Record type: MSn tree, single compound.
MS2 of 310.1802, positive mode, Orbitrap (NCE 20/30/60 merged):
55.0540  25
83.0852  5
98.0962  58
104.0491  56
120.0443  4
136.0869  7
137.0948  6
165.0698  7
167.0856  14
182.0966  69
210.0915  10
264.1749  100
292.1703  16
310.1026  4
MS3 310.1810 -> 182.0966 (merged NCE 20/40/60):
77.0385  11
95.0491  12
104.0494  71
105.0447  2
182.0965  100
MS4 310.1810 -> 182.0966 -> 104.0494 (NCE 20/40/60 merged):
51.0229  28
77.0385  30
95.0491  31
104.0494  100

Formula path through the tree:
C20H24NO2+ -(C7H12O2)-> C13H12N+ -(C6H6)-> C7H6N+
adduct: [M+H]+
formula: C20H23NO2
smiles: O=C(NC1CCCCC1)C(O)(c1ccccc1)c1ccccc1
name: Benzenamine, N-cyclohexyl-alpha-hydroxy-alpha-phenyl-
